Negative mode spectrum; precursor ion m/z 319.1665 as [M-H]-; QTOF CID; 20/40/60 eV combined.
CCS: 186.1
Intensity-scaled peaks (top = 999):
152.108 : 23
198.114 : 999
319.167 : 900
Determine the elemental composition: C17H24N2O4. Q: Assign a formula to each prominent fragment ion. 198.114 C10H16NO3-. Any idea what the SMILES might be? Cc1cc(C)c(C(=O)N2CCC(C3CCC(C(=O)O)O3)CC2)[nH]1.
